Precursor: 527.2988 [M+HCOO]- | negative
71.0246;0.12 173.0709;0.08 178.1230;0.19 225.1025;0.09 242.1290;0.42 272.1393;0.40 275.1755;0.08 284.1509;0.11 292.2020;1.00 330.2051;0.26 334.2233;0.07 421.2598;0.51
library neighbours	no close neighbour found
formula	C26H38N6O3
class	Amino acids, peptides, and analogues
smiles	NC(=O)C(Cc1ccccc1)NC(=O)C(CCCN=C(N)N)NC(=O)C12CC3CC(CC(C3)C1)C2
instrument	Orbitrap ID-X
collision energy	NCE 60
